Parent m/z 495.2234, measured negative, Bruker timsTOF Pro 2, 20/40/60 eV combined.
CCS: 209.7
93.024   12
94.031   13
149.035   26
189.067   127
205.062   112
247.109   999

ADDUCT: [2M-H]-
FORMULA: C13H16N2O3
SMILES: C=CCOC1CCN(C(=O)c2cncc(O)c2)C1
